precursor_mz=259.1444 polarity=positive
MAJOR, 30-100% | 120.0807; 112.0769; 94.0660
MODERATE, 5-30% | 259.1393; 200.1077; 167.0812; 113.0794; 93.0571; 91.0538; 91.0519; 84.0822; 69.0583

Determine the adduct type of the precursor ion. [M+H-CH3OH]+
Which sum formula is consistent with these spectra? C16H22N2O3
Hallmark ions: 91.0538 = benzyl/tropylium
IHD? 7
Tentative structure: c1(COC)ccc(CNC(=O)C2CC3OCCC3N2)cc1
Instrument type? Bruker timsTOF Pro 2
Collision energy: stepped 20/40/60 eV
Collision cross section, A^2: 164.7
